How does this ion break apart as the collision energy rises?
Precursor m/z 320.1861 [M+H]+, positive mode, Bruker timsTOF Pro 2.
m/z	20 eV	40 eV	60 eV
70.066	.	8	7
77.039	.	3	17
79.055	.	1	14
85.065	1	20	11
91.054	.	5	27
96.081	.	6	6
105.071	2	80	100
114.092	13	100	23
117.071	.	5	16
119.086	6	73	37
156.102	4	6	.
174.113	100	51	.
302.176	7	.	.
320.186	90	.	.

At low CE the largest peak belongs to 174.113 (C8H16NO3+); by high CE, 105.071 (C8H9+) is largest.
Assign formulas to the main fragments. 174.113 C8H16NO3+; 119.086 C9H11+; 117.071 C9H9+; 114.092 C6H12NO+; 105.071 C8H9+; 91.054 C7H7+; 85.065 C5H9O+; 79.055 C6H7+
Neutral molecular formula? C18H25NO4
Give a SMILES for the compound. Cc1ccccc1CCC(=O)N(CCC(=O)O)CC1CCCO1
